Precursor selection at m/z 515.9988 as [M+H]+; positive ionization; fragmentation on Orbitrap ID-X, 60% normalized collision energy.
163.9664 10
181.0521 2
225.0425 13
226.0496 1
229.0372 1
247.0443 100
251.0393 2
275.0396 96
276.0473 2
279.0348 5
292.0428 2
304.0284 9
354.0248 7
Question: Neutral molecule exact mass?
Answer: 514.9921
Question: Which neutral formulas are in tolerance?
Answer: C20H13Cl2F2N3O5S (-1.1 ppm), C20H14ClF3N3O2PS2 (+1.9 ppm), C18H11ClN9O2PS2 (+2.3 ppm), C18H10F4N5O3PS2 (+3.2 ppm), C21H9Cl2F2N7OS (-3.7 ppm); 270 CHNOPSFCl formulas within 5 ppm
Question: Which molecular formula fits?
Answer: C20H13Cl2F2N3O5S
Question: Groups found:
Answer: amide, aniline nitrogen, sulfonamide, benzene ring, pyridine, furan, aryl chloride
Question: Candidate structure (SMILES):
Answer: CS(=O)(=O)Nc1ccc2oc3c(OC(F)F)ccc(C(=O)Nc4c(Cl)cncc4Cl)c3c2c1
Question: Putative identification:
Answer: Oglemilast
